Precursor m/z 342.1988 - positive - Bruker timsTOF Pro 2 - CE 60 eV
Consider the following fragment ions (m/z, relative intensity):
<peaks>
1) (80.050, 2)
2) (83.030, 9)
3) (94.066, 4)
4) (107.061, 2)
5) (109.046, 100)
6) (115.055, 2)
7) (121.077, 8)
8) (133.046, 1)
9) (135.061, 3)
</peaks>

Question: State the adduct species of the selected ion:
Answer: [M+H]+
Question: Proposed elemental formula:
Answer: C20H24FN3O
Question: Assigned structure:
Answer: Cn1cc(C2CC2C(=O)NC(c2ccc(F)cc2)C2CCCC2)cn1
Question: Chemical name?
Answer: N-[cyclopentyl(4-fluorophenyl)methyl]-2-(1-methyl-1H-pyrazol-4-yl)cyclopropane-1-carboxamide
